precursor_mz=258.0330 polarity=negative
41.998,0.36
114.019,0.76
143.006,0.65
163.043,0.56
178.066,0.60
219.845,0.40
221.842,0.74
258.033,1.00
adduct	[M-H]-
candidate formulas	C7H9F4N3OS (+0.1 ppm), C9H7F2N3O4 (-0.7 ppm), C10H11FNO4P (-2.7 ppm), C11H11ClFNO3 (-3.4 ppm), C6H14ClN3O4S (+3.6 ppm); 15 CHNOPSFCl formulas within 5 ppm
formula	C11H11ClFNO3
groups	carboxylic acid, amide, benzene ring, aryl fluoride, aryl chloride
smiles	Cc1cc(C(=O)NC(C)C(=O)O)c(Cl)cc1F
instrument	Orbitrap ID-X
collision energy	30% (normalized)
